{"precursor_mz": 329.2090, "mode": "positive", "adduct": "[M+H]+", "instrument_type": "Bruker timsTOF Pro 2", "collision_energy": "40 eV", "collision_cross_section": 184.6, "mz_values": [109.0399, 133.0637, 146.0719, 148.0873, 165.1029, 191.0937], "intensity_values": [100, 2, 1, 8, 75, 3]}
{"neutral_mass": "328.2012", "precursor_ion": "C17H25N6O+", "fragments": "165.1029 C9H13N2O+; 148.0873 C8H10N3+; 109.0399 C5H5N2O+", "formula": "C17H24N6O", "rdbe": "9", "groups": "amide; pyrrolidine; pyrazole", "smiles": "Cc1c(C(=O)N2CCCC2c2ccc(N)nn2)cnn1CC(C)C", "name": "6-{1-[5-methyl-1-(2-methylpropyl)-1H-pyrazole-4-carbonyl]pyrrolidin-2-yl}pyridazin-3-amine"}
